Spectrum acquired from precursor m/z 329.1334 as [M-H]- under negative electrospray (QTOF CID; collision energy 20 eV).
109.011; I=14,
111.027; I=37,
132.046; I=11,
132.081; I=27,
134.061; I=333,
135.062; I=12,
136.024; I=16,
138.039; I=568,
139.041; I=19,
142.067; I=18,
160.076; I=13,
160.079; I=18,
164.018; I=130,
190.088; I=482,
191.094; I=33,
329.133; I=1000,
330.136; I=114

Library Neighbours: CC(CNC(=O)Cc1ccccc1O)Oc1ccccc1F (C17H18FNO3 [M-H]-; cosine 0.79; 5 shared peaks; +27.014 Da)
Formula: C18H22N2O2S
Fragments: 190.088 C11H12NO2-, 164.018 C8H6NOS-, 138.039 C7H8NS-, 134.061 C8H8NO-, 111.027 C6H7S-
Smiles: c1cc2c(s1)CCN(C(=O)NC(CCCO)c1ccccc1)C2
